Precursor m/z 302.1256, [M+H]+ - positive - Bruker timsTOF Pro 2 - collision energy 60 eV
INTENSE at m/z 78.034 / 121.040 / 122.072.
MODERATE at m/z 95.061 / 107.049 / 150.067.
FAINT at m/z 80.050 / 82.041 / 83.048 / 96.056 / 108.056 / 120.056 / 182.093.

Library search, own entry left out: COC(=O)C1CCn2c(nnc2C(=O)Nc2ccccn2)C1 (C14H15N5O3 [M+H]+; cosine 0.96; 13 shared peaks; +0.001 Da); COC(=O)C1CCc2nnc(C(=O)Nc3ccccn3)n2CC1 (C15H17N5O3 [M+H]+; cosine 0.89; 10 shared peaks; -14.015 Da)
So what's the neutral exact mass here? 301.1175
Formulas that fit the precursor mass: C14H15N5O3 (+2.8 ppm), C10H23NO7S (-4.0 ppm), C12H12FN9 (-5.5 ppm), C13H19NO7 (+7.2 ppm); 33 CHNOPSFCl formulas within 10 ppm
State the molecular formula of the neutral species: C14H15N5O3
SMILES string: COC(=O)C1CCc2nnc(C(=O)Nc3ccccn3)n2C1
Name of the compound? methyl 3-[(pyridin-2-yl)carbamoyl]-5H,6H,7H,8H-[1,2,4]triazolo[4,3-a]pyridine-6-carboxylate
